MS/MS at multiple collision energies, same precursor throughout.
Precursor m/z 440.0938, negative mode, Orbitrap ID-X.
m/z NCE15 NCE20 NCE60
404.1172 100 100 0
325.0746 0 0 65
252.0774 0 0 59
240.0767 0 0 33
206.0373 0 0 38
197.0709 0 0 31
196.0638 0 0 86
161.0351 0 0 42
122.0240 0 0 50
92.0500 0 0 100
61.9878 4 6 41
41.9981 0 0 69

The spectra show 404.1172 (C23H19ClN3O2-) as the strongest signal at low energy, with 92.0500 (C6H6N-) taking its place at high energy.
State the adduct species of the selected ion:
[M+Cl]-
Identify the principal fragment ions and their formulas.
404.1172 C23H19ClN3O2-; 325.0746 C18H14ClN2O2-; 252.0774 C14H10N3O2-; 240.0767 C13H10N3O2-; 206.0373 C11H9ClNO-; 161.0351 C8H5N2O2-; 92.0500 C6H6N-; 41.9981 CNO-
Q: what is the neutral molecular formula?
C23H20ClN3O2
Report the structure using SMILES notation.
O=C(NCC1(c2ccc(Cl)cc2)CC1)c1ccc(NC(=O)c2ccncc2)cc1
